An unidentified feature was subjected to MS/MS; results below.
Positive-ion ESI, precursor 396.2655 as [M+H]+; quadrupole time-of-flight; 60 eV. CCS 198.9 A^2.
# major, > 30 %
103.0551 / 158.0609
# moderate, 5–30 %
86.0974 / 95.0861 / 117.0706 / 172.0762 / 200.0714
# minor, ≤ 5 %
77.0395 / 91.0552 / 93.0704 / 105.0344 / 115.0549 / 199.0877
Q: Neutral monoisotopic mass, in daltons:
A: 395.2573
Q: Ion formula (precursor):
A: C24H34N3O2+
Q: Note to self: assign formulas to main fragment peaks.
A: 200.0714 C12H10NO2+; 158.0609 C10H8NO+; 86.0974 C5H12N+
Q: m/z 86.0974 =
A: C5H12N+
Q: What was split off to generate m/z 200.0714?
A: C12H24N2
Q: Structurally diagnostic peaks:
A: 77.0395 = phenyl
Q: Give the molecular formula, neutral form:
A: C24H33N3O2
Q: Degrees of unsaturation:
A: 10
Q: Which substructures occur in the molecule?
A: amide; tertiary amine; benzene ring; piperidine
Q: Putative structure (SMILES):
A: O=C(CCc1ncc(-c2ccccc2)o1)NCC1(N2CCCCC2)CCCCC1
